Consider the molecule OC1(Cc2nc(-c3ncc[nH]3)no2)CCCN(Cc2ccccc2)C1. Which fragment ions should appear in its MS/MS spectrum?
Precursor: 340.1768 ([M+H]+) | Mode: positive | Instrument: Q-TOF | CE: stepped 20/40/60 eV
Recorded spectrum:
91.0546 (100), 109.0513 (6), 151.0620 (4), 172.1128 (5), 186.1284 (9), 190.1230 (10), 322.1669 (9), 340.1772 (86)
